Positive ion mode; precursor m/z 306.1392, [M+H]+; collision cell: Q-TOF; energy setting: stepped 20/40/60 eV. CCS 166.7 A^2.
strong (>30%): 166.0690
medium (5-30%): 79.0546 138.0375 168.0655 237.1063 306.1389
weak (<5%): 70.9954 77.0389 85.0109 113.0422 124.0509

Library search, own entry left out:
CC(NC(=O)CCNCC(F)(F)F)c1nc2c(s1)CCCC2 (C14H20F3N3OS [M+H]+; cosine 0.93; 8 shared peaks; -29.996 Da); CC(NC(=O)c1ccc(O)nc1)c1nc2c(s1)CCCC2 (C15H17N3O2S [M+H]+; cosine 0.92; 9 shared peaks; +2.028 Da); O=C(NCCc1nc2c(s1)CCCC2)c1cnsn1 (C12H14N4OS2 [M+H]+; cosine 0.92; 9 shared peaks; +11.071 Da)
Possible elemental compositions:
C14H19N5OS (+2.9 ppm), C13H24ClN3OS (-3.1 ppm), C12H21FN3O3P (+4.8 ppm); 27 CHNOPSFCl formulas within 10 ppm
Neutral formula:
C14H19N5OS
Tentative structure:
CC(NC(=O)CCn1cncn1)c1nc2c(s1)CCCC2
